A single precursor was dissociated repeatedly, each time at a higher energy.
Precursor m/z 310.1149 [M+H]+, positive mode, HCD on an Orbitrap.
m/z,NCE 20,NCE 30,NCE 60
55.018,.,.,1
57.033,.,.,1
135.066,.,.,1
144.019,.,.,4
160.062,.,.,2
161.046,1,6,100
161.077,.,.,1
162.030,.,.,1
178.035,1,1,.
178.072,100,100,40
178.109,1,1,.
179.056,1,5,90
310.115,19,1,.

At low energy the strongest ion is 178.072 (C7H8N5O+), but at high energy 161.046 (C7H5N4O+) outgrows it.
fragments	178.072 C7H8N5O+; 161.046 C7H5N4O+
formula	C12H15N5O5
name	sangivamycin
smiles	NC(=O)c1cn(C2OC(CO)C(O)C2O)c2ncnc(N)c12
